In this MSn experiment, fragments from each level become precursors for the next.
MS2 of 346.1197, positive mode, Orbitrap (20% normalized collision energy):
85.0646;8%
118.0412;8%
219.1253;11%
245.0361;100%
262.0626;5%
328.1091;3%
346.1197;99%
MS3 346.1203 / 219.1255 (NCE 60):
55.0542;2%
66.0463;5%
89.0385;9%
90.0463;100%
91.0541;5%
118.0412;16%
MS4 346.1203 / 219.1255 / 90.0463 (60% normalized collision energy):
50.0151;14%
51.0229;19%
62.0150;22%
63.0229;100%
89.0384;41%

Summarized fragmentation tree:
C19H21ClNO3+, minus C6H4ClO gives C13H17NO2+, minus C6H11NO2 gives C7H6+
1. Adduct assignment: [M+H]+
2. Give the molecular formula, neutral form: C19H20ClNO3
3. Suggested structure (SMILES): O=C(NCC1CCCO1)c1ccc(COc2ccc(Cl)cc2)cc1
